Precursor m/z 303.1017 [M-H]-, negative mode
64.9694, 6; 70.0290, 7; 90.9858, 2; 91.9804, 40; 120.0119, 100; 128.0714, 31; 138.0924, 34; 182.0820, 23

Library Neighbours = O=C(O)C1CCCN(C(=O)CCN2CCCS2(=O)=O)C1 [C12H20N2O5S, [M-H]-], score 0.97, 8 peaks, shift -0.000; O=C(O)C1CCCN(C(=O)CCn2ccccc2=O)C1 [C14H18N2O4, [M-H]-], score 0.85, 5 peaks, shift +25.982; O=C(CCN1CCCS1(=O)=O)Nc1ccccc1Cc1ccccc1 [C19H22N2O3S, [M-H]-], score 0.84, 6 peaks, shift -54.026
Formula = C12H20N2O5S
Fragments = 138.0924 C8H12NO-, 120.0119 C3H6NO2S-, 91.9804 CH2NO2S-
Rdbe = 4
Smiles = C1CN(CCC(=O)N2CCC(C)(C(=O)O)C2)S(=O)(=O)C1
Instrument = Bruker timsTOF Pro 2
Collision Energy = 40 eV
Ccs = 174.3
